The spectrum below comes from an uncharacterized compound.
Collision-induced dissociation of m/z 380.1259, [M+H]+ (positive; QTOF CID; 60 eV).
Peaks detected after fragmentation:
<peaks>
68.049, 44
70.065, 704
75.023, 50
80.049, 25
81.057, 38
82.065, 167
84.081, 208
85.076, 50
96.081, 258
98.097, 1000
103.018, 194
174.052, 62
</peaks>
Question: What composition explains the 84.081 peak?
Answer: C5H10N+
Question: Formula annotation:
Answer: C15H20F3N3O3S
Question: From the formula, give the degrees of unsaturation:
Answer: 6
Question: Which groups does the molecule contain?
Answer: amide, tertiary amine, sulfonamide, benzene ring, piperidine, trifluoromethyl
Question: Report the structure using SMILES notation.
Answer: CN1CCCC(NS(=O)(=O)c2ccc(C(=O)NCC(F)(F)F)cc2)C1
Question: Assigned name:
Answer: 4-[(1-methylpiperidin-3-yl)sulfamoyl]-N-(2,2,2-trifluoroethyl)benzamide
